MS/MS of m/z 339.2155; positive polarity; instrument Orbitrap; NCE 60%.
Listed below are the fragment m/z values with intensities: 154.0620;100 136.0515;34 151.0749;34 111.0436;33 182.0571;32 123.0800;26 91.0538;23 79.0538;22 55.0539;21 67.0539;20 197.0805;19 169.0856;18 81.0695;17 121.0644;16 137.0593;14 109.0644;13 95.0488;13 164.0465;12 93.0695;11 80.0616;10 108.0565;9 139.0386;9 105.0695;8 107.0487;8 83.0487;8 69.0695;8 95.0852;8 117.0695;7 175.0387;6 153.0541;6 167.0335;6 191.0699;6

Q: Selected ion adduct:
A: [M+H]+
Q: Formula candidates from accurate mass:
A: C20H31FOS (+0.8 ppm), C13H23FN10 (-2.6 ppm), C19H30O5 (-3.3 ppm), C15H26F4N4 (-3.4 ppm), C17H29F3O3 (+4.0 ppm); 11 CHNOPSFCl formulas within 5 ppm
Q: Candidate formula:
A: C19H30O5
Q: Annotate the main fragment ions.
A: 182.0571 C9H10O4+, 154.0620 C8H10O3+, 151.0749 C9H11O2+, 136.0515 C8H8O2+, 123.0800 C8H11O+, 111.0436 C6H7O2+, 91.0538 C7H7+, 79.0538 C6H7+
Q: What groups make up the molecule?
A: ketone; alcohol; methoxy; long alkyl chain
Q: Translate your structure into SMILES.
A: COC1=C(OC)C(=O)C(CCCCCCCCCCO)=C(C)C1=O
Q: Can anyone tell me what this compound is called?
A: idebenone
